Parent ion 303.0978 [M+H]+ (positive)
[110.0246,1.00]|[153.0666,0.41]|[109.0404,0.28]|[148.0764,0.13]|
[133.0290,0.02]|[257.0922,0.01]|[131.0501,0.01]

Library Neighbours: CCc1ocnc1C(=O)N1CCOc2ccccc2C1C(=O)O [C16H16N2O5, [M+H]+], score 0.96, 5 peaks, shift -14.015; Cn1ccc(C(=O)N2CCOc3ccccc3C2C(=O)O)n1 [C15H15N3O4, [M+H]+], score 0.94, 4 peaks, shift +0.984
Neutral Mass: 302.0903
Candidate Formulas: C15H14N2O5 (+0.8 ppm), C18H13F3O (-4.4 ppm), C10H14F4N2O4 (+5.1 ppm), C14H15N4O2P (-9.1 ppm), C15H15ClN4O (-9.7 ppm); 52 CHNOPSFCl formulas within 10 ppm
Formula: C15H14N2O5
Precursor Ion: C15H15N2O5+
Fragments: 153.0666 C7H9N2O2+, 148.0764 C9H10NO+, 110.0246 C5H4NO2+, 109.0404 C5H5N2O+
Rdbe: 10
Smiles: Cc1ocnc1C(=O)N1CCOc2ccccc2C1C(=O)O
Instrument: Bruker timsTOF Pro 2
Collision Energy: 40 eV
Ccs: 162.6
